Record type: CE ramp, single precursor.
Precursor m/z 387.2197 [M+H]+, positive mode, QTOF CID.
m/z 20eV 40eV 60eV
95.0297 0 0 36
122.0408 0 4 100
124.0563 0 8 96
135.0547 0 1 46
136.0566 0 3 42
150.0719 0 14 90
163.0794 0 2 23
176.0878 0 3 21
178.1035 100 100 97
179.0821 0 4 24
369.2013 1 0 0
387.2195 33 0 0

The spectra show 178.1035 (C11H13FN+) as the strongest signal at low energy, with 122.0408 (C7H5FN+) taking its place at high energy.
{"formula": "C21H27FN4O2", "smiles": "CC1Cc2c(C(=O)N(C)C3CCN(c4cccc(F)c4)CC3)n[nH]c2C(C)O1"}
